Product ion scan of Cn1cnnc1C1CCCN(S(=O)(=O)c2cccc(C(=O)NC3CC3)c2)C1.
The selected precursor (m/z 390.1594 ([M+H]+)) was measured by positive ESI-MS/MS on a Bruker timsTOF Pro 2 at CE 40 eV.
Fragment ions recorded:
   Ion m/z norm. int.        ion
--------------------------------
   77.0393       0.06      C6H5+
   84.0561       0.10    C3H6N3+
   93.0338       0.05
  105.0338       0.75     C7H5O+
  110.0718       0.20    C5H8N3+
  121.0288       0.77
  134.0718       0.12    C7H8N3+
  136.0873       0.17   C7H10N3+
  150.1030       0.10   C8H12N3+
  153.0007       0.14   C7H5O2S+
  164.1070       0.05
  165.1137       0.35   C8H13N4+
  168.9958       0.51   C7H5O3S+
  285.1350       0.33
  333.1021       1.00 C15H17N4O3S+
  372.1494       0.23 C18H22N5O2S+
